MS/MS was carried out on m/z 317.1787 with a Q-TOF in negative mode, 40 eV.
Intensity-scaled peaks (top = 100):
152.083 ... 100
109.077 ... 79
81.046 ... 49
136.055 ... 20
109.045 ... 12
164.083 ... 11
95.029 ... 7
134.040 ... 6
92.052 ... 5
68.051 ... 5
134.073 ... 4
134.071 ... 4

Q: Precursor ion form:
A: [M-H]-
Q: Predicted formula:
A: C17H23FN4O
Q: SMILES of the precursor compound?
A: CCCc1cc(C(=O)NCC(c2cccc(F)c2)N(C)C)n[nH]1
